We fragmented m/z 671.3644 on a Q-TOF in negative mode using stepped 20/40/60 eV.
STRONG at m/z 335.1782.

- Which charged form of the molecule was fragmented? [2M-H]-
- Neutral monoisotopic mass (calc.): 336.1849
- State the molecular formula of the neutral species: C18H25FN2O3
- The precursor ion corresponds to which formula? C36H49F2N4O6-
